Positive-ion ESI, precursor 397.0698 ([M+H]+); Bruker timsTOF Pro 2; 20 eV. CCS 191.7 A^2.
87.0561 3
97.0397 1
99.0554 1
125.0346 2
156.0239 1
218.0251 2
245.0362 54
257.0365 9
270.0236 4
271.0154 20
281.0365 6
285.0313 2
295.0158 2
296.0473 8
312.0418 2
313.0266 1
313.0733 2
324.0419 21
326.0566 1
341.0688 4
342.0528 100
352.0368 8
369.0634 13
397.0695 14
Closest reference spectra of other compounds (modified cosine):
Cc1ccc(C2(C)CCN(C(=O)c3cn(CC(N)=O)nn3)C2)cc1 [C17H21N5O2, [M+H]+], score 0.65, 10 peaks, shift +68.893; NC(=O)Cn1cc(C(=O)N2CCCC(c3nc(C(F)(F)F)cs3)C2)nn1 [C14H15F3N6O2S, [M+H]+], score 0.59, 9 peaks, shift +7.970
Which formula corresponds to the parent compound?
C15H11F3N6O2S
Assign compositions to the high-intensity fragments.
271.0154 C11H6F3N2OS+, 245.0362 C10H8F3N2S+
Give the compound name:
1-(carbamoylmethyl)-N-[5-methyl-4-(2,4,6-trifluorophenyl)-1,3-thiazol-2-yl]-1H-1,2,3-triazole-4-carboxamide
Proposed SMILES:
Cc1sc(NC(=O)c2cn(CC(N)=O)nn2)nc1-c1c(F)cc(F)cc1F
